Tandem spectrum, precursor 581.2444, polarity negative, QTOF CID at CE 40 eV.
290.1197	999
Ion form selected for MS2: [2M-H]-. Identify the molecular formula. C19H17NO2.
